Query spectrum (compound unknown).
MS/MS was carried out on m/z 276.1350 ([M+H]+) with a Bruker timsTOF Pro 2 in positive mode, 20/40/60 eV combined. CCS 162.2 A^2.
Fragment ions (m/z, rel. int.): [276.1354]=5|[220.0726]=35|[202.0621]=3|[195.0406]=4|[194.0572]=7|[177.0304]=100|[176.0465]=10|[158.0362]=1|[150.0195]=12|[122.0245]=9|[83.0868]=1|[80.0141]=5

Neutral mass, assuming [M+H]+: 276.1350 - 1.0073 = 275.1277 Da.
Candidates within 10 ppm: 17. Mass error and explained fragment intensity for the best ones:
C14H17N3O3 +2.7 ppm, 98%
C12H19F2N3S +3.4 ppm, 90%
C9H18ClN7O +5.8 ppm, 97%
C8H18N7O2P +6.4 ppm, 92%
C9H17F4N3O2 +7.4 ppm, 88%
Note: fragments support C14H17N3O3 best. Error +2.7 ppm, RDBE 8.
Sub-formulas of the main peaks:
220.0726 C10H10N3O3+, loss of C4H8
194.0572 C8H8N3O3+, loss of C6H10
177.0304 C8H5N2O3+, loss of C6H13N
176.0465 C8H6N3O2+, loss of C6H12O
Candidate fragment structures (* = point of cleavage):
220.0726 *C(C)NC(=O)c1c(C)oc2nc[nH]c(=O)c12
194.0572 *NC(=O)c1c(C)oc2nc[nH]c(=O)c12
177.0304 *C(=O)c1c(C)oc2nc[nH]c(=O)c12
Compound: N-(1-cyclopropylpropan-2-yl)-6-methyl-4-oxo-3H,4H-furo[2,3-d]pyrimidine-5-carboxamide. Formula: C14H17N3O3. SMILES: N(C(=O)c1c(C)oc2nc[nH]c(=O)c12)C(C)CC1CC1.
This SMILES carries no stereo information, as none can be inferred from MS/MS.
